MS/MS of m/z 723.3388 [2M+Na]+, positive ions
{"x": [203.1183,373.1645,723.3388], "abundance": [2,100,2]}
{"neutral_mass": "350.1743", "formula": "C20H22N4O2", "smiles": "COc1ccccc1-c1noc(-c2ccc(N3CCC(C)CC3)nc2)n1", "instrument": "Bruker timsTOF Pro 2", "collision_energy": "stepped 20/40/60 eV", "ccs": "279.4"}
